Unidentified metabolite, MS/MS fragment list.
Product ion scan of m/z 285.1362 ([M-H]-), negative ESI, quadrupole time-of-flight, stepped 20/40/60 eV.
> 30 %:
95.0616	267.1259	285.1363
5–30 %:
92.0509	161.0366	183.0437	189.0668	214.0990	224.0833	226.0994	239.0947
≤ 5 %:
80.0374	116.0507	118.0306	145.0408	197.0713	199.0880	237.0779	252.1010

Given [M-H]-, one obtains M = 285.1362 + 1.0073 = 286.1435 Da.
22 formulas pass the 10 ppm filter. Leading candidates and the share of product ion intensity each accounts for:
C15H18N4O2 +1.7 ppm, 98%
C10H19ClN8 +4.7 ppm, 78%
C10H18F4N4O +6.3 ppm, 88%
C8H15FN10O +7.1 ppm, 79%
The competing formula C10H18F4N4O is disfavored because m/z 161.0366, explained by C15H18N4O2 as C8H5N2O2-, is not a subformula ion of it.
Formula C15H18N4O2 matches the most product ion signal (+1.7 ppm, 9 rings plus double bonds).
Sub-formulas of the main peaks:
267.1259 C15H15N4O-, loss of water (H2O)
239.0947 C13H11N4O-, loss of C2H6O
226.0994 C13H12N3O-, loss of C2H5NO
224.0833 C13H10N3O-, loss of C2H7NO
214.0990 C12H12N3O-, loss of C3H5NO
189.0668 C10H9N2O2-, loss of C5H8N2
161.0366 C8H5N2O2-, loss of C7H12N2
95.0616 C5H7N2-, loss of C10H10N2O2
92.0509 C6H6N-, loss of C9H11N3O2
Structural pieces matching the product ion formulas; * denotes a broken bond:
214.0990 *c1ccccc1NC(=O)c1cnn(C)c1C
189.0668 *C(=O)Nc1ccccc1C(=O)NCC
161.0366 *NC(=O)c1ccccc1NC(*)=O
95.0616 *c1cnn(C)c1C
Spectrum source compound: c1(C)c(C(=O)Nc2ccccc2C(=O)NCC)cnn1C, C15H18N4O2.
